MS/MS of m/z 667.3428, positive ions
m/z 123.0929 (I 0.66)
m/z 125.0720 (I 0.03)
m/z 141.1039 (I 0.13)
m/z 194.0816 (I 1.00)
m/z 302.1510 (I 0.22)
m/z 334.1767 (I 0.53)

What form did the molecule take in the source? [2M+H]+. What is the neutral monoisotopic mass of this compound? 333.1689. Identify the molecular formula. C17H23N3O4. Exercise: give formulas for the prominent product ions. 334.1767 C17H24N3O4+; 302.1510 C16H20N3O3+; 194.0816 C10H12NO3+; 141.1039 C7H13N2O+; 123.0929 C7H11N2+. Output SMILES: CCc1[nH]c(C(=O)N2C3CCC2CC(=O)NC3)c(C)c1C(=O)OC. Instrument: Bruker timsTOF Pro 2. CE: 40 eV. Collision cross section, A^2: 236.7.
